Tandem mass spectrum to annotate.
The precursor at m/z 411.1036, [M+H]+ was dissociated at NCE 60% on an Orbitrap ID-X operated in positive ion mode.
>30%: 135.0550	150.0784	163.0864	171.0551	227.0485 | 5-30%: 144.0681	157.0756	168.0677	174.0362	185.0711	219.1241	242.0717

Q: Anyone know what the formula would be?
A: C18H22N2O5S2
Q: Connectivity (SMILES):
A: COc1ccc(N2CCCS2(=O)=O)cc1NS(=O)(=O)c1ccc(C)cc1C
